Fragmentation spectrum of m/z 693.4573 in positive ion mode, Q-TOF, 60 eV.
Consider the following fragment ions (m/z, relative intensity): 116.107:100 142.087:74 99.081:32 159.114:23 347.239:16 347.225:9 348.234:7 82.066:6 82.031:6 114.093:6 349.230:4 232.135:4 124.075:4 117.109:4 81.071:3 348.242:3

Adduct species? [2M+H]+
Neutral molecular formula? C20H30N2O3
Structural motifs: alcohol, methoxy, urea, benzene ring, pyrrolidine
Report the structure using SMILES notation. COc1cccc(C2(CNC(=O)N3CCC(CCO)C3)CCCC2)c1
